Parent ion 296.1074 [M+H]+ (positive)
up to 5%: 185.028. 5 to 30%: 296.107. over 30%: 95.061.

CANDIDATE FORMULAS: C12H22ClNO3S (-2.6 ppm), C13H17N3O3S (+3.6 ppm), C11H14FN7S (-4.8 ppm), C15H15F2NO3 (-6.4 ppm), C8H15F2N7OS (-8.7 ppm); 36 CHNOPSFCl formulas within 10 ppm
FORMULA: C13H17N3O3S
RDBE: 7
GROUPS: methoxy, sulfonamide, benzene ring, imidazole
SMILES: n1cc[nH]c1C(C)NS(=O)(=O)c1ccc(OC)cc1C
INSTRUMENT: Bruker timsTOF Pro 2
COLLISION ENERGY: 20 eV
CCS: 167.6
